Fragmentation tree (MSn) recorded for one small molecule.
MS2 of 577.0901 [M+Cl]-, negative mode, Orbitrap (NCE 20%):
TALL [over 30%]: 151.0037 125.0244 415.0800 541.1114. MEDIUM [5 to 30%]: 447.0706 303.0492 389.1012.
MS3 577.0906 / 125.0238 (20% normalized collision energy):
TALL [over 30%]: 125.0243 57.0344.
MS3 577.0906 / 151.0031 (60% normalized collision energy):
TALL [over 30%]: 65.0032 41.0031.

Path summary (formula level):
C30H22ClO10-, minus C24H17ClO7 gives C6H5O3-
C30H22ClO10-, minus C23H19ClO6 gives C7H3O4-
Which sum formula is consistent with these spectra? C30H22O10. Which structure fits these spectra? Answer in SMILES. O=C1CC(c2ccc(O)cc2)Oc2c1c(O)cc(O)c2C1C(=O)c2c(O)cc(O)cc2OC1c1ccc(O)cc1. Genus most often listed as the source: Garcinia.
